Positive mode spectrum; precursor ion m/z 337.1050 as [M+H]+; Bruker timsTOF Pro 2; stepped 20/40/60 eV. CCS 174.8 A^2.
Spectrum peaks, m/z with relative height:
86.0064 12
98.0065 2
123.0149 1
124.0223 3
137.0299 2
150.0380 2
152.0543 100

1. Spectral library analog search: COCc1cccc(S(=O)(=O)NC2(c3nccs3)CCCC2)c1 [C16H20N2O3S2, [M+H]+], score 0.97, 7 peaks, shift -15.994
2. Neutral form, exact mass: 336.0966
3. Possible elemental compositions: C16H20N2O2S2 (+3.3 ppm), C12H17F5O5 (-5.6 ppm), C11H12F4N6O2 (+5.8 ppm), C16H14F6O (+8.4 ppm), C21H20S2 (-8.7 ppm); 93 CHNOPSFCl formulas within 10 ppm
4. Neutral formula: C16H20N2O2S2
5. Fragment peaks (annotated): 152.0543 C8H10NS+; 124.0223 C6H6NS+; 86.0064 C3H4NS+
6. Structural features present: sulfonamide, benzene ring, thiazole
7. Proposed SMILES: C1CCC(NS(=O)(=O)c2cccc(CC)c2)(c2nccs2)C1
